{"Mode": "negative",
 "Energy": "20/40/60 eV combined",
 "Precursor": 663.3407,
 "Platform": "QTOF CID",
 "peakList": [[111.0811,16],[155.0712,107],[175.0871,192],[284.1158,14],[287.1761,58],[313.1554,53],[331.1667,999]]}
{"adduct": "[2M-H]-", "precursor_ion": "C36H47N4O8-", "fragments": "331.1667 C18H23N2O4-, 313.1554 C18H21N2O3-, 287.1761 C17H23N2O2-, 175.0871 C10H11N2O-, 155.0712 C8H11O3-", "formula": "C18H24N2O4", "rdbe": "8", "smiles": "CCC(CC)(CC(=O)Nc1ccc(N2CCCC2=O)cc1)C(=O)O", "name": "2,2-diethyl-3-{[4-(2-oxopyrrolidin-1-yl)phenyl]carbamoyl}propanoic acid"}
